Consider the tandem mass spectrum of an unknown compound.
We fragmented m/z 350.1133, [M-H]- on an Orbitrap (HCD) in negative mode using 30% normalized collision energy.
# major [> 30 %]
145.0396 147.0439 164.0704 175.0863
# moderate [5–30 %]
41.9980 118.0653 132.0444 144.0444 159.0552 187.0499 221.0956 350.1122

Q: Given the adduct [M-H]-, what is the neutral mass? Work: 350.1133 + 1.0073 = 351.1206 Da.
We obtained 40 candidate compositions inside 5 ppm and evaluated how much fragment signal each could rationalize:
C12H14FN9O3 +0.6 ppm, 100%
C13H18N7O3P -0.8 ppm, 100%
C14H18ClN7O2 -1.4 ppm, 100%
C19H17N3O4 -3.8 ppm, 100%
Coverage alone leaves C19H17N3O4 and C12H14FN9O3 tied. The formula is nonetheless C19H17N3O4 (-3.8 ppm, RDBE 13).
Interpretation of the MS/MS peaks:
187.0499 C10H7N2O2-, loss of C9H9NO2
164.0704 C9H10NO2-, loss of C10H6N2O2
159.0552 C9H7N2O-, loss of C10H9NO3
145.0396 C8H5N2O-, loss of C11H11NO3
144.0444 C9H6NO-, loss of C10H10N2O3
118.0653 C8H8N-, loss of C11H8N2O4
41.9980 CNO-, loss of C18H16N2O3; cyanate
Candidate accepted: O=C(Cn1ncc2ccccc2c1=O)NC(Cc1ccccc1)C(=O)O, C19H17N3O4.
